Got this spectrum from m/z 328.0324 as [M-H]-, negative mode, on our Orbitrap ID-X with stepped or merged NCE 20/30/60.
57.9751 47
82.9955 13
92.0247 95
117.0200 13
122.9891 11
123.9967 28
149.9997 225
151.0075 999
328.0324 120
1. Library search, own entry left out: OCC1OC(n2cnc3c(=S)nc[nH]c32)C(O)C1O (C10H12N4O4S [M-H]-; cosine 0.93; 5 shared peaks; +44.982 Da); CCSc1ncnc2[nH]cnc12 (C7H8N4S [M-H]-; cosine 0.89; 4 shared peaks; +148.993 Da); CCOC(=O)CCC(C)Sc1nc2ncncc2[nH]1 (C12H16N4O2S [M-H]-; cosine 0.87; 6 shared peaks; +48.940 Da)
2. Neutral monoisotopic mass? 329.0405
3. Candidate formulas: C14H11N5OS2 (-2.5 ppm), C14H5F6N3 (+2.8 ppm), C8H16ClF3NO5P (-3.0 ppm), C7H13F5N3O2PS (+3.2 ppm); 46 CHNOPSFCl formulas within 5 ppm
4. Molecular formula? C14H11N5OS2
5. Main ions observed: 151.0075 C5H3N4S-; 149.9997 C5H2N4S-
6. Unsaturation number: 12
7. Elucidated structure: Cc1oc(-c2cccs2)nc1CSc1ncnc2nc[nH]c12
